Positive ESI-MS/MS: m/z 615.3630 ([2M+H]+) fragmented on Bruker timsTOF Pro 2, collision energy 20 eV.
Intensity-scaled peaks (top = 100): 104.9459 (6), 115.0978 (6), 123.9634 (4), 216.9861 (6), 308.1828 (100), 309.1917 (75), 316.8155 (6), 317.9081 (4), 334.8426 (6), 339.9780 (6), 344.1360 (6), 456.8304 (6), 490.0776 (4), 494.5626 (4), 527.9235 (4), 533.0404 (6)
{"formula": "C17H25NO4", "smiles": "CC(C)C(C)C(=O)N1CCC(Cc2occc2C(=O)O)CC1", "name": "2-{[1-(2,3-dimethylbutanoyl)piperidin-4-yl]methyl}furan-3-carboxylic acid"}
